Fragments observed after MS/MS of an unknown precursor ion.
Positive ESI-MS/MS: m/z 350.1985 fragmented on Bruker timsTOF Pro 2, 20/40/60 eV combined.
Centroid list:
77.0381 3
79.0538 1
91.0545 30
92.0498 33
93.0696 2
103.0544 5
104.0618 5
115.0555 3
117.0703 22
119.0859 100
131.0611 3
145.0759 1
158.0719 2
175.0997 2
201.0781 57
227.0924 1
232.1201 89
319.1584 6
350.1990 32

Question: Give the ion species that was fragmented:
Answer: [M+H]+
Question: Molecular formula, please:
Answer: C20H23N5O
Question: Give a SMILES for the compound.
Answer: Cc1ccc(C(C)N(C)C(=O)Nc2ccn(Cc3ccccn3)n2)cc1
